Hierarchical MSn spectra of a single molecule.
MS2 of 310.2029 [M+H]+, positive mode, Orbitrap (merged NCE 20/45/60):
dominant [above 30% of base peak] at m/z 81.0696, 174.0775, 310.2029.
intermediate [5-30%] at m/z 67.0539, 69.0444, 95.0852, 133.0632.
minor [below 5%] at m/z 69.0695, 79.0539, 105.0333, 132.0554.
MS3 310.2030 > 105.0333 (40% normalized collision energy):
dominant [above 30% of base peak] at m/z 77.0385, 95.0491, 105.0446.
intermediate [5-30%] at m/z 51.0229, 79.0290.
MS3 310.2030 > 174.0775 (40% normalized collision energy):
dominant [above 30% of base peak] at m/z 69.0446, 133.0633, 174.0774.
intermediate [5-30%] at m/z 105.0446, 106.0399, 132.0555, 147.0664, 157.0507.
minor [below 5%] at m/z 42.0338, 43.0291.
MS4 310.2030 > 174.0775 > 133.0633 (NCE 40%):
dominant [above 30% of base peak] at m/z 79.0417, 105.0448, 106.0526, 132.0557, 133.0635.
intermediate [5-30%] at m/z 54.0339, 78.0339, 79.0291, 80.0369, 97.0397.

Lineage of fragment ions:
C18H24N5+ -(C10H16)-> C8H8N5+ -(CHN2)-> C7H7N3+
- Elemental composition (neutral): C18H23N5
- Elucidated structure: c1(NC2CCC3CCCCC3C2)nccc(-c2cnccn2)n1
- Name: N-(decahydronaphthalen-2-yl)-4-(pyrazin-2-yl)pyrimidin-2-amine
